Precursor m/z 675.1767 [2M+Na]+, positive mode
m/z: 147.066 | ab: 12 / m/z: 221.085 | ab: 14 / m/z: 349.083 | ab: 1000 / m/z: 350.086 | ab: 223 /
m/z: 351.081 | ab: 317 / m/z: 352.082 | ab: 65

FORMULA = C17H15ClN4O
SMILES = c1nc(N(C)C2CCN(c3ccccc3Cl)C2=O)ccc1C#N
NAME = 6-{[1-(2-chlorophenyl)-2-oxopyrrolidin-3-yl](methyl)amino}pyridine-3-carbonitrile
INSTRUMENT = Bruker timsTOF Pro 2
COLLISION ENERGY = stepped 20/40/60 eV
CCS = 240.6
